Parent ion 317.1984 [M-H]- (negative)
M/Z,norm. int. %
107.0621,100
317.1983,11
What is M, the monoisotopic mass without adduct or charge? 318.2056
Determine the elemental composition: C17H26N4O2
Best-matching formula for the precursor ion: C17H25N4O2-
What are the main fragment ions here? 107.0621 C6H7N2-
Candidate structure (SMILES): Cc1cc(NC(=O)NC2CCN(C(=O)CC(C)C)CC2)ccn1
Instrument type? Bruker timsTOF Pro 2
Collision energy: 20 eV
CCS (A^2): 193.0
